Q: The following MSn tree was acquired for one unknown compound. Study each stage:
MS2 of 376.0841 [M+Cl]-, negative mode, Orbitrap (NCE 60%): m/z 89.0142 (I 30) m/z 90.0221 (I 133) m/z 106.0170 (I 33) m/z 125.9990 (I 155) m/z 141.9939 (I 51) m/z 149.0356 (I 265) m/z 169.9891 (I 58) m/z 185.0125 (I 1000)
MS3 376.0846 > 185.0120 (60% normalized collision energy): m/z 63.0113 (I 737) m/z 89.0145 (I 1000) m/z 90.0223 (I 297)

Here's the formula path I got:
C15H20Cl2N3O4- -(C8H14ClNO2)-> C7H6ClN2O2-
Formula: C15H20ClN3O4
Smiles: COC(=O)c1ncc(NC(=O)NCC2CCCC(C)O2)cc1Cl
